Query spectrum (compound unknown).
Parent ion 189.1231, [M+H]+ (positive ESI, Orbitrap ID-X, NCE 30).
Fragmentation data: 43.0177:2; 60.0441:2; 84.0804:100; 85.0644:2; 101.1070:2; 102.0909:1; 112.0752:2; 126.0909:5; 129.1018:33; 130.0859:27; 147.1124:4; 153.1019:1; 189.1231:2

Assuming [M+H]+, subtracting the adduct gives 189.1231 - 1.0073 = 188.1158 Da for the neutral.
Candidate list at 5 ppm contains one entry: C8H16N2O3 (-1.4 ppm, RDBE 2).
Assigned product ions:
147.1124 C6H15N2O2+, loss of ketene (C2H2O)
130.0859 C6H12NO2+, loss of C2H5NO
129.1018 C6H13N2O+, loss of C2H4O2
126.0909 C7H12NO+, loss of CH5NO2
84.0804 C5H10N+, loss of C3H7NO3
Can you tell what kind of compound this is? Carboxylic acids and derivatives
Identified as CC(=O)NC(CCCCN)C(=O)O (molecular formula C8H16N2O3).
